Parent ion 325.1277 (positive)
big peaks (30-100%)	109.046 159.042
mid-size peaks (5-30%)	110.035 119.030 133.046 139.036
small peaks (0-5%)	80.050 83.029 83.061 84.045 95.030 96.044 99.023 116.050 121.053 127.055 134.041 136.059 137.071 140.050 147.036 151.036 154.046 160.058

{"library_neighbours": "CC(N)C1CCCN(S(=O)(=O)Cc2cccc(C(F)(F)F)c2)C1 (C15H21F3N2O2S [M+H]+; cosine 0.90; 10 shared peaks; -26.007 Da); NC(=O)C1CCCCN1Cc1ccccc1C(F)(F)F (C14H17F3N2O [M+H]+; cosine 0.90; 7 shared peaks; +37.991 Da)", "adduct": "[M+H]+", "neutral_mass": "324.1198", "formula": "C15H15F3N4O", "fragments": "159.042 C8H6F3+; 154.046 C8H6F2N+; 139.036 C8H5F2+; 119.030 C8H4F+; 110.035 C4H4N3O+", "smiles": "Cc1n[nH]nc1C(=O)N(Cc1ccccc1C(F)(F)F)C1CC1", "instrument": "Bruker timsTOF Pro 2", "collision_energy": "60 eV"}
